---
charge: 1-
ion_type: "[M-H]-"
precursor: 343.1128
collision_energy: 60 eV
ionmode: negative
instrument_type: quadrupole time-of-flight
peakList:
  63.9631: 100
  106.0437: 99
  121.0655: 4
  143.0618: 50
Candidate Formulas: C18H20N2O3S (+1.8 ppm), C10H16N8O6 (+2.3 ppm), C12H23Cl2FN4O2 (+5.4 ppm), C18H17FN2O4 (+8.3 ppm), C11H25N2O6PS (+8.7 ppm); 80 CHNOPSFCl formulas within 10 ppm
Formula: C18H20N2O3S
Fragments: 143.0618 C9H7N2-; 121.0655 C8H9O-; 106.0437 C7H6O-; 63.9631 O2S-
Groups: methoxy; aniline nitrogen; sulfonamide; benzene ring; indole
Smiles: CCN(c1ccc2[nH]ccc2c1)S(=O)(=O)Cc1cccc(OC)c1
Name: N-ethyl-N-(1H-indol-5-yl)-1-(3-methoxyphenyl)methanesulfonamide
